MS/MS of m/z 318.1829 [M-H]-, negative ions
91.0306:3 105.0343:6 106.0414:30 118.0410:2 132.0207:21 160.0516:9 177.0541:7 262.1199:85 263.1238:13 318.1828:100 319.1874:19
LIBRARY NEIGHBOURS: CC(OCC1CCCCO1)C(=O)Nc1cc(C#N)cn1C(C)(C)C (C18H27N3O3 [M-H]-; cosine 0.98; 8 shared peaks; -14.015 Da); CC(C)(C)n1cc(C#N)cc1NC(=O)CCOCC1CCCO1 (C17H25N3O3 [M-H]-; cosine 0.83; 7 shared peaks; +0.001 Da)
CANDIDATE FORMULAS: C14H26FN3O4 (-1.7 ppm), C17H25N3O3 (+1.8 ppm), C17H28ClF2N (+7.3 ppm), C15H24F3N3O (+9.5 ppm); 16 CHNOPSFCl formulas within 10 ppm
FORMULA: C17H25N3O3
SMILES: CC(OCC1CCCO1)C(=O)Nc1cc(C#N)cn1C(C)(C)C
INSTRUMENT: Bruker timsTOF Pro 2
COLLISION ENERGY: 20/40/60 eV combined
CCS: 183.1
